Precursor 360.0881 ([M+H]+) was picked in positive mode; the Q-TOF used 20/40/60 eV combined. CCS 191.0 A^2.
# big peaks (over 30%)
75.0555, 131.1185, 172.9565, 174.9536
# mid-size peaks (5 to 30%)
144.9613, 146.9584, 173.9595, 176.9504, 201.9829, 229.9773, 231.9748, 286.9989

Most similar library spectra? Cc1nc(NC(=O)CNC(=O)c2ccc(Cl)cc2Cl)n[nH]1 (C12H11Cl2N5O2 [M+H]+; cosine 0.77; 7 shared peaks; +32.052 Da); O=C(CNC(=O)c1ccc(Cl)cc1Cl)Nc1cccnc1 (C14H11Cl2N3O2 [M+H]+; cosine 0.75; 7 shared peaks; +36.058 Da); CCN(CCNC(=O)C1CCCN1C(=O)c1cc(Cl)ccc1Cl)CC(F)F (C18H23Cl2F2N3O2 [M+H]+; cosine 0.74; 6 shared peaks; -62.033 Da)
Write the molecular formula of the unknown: C15H19Cl2N3O3
Give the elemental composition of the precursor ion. C15H20Cl2N3O3+
Product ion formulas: 229.9773 C9H6Cl2NO2+, 172.9565 C7H3Cl2O+, 144.9613 C6H3Cl2+, 131.1185 C6H15N2O+, 75.0555 C2H7N2O+
Proposed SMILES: CC(C)(C)NC(=O)CNC(=O)CNC(=O)c1ccc(Cl)c(Cl)c1
